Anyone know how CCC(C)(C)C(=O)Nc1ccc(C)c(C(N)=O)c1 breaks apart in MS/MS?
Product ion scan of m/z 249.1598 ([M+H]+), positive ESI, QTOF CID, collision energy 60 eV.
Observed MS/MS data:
30-100%: 93.0580 77.0386 | 5-30%: 108.0805 106.0632 91.0545 79.0547 71.0856 65.0388 | 0-5%: 174.0903 105.0728 92.0490 80.0486 78.0341
CCS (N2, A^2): 165.3
